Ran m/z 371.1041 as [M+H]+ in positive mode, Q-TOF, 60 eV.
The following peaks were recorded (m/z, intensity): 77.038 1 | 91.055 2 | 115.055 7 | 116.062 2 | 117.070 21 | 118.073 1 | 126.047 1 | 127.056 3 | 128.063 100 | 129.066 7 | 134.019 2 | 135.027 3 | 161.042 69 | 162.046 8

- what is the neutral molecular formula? C17H17F3N2O2S
- Annotation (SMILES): C(F)(F)(F)C1CCC(C(=O)NC(C)c2cc3ccccc3s2)C(=O)N1
- Which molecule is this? N-[1-(1-benzothiophen-2-yl)ethyl]-2-oxo-6-(trifluoromethyl)piperidine-3-carboxamide
